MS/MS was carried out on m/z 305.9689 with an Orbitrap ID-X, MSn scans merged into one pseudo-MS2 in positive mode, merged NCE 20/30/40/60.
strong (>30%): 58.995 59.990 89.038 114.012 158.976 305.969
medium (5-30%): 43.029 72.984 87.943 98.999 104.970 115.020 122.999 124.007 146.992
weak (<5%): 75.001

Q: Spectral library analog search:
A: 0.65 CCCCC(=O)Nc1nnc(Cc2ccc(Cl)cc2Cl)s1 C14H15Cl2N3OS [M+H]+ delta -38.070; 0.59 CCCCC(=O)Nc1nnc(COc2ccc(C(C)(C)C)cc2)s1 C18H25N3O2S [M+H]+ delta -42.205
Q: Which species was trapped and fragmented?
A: [M+H]+
Q: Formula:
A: C10H9Cl2N3S2
Q: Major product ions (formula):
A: 158.976 C7H5Cl2+; 122.999 C7H4Cl+; 114.012 C3H4N3S+; 89.038 C7H5+; 58.995 C2H3S+
Q: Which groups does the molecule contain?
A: thioether; benzene ring; aryl chloride
Q: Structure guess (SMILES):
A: Nc1nnc(CSCc2ccc(Cl)cc2Cl)s1
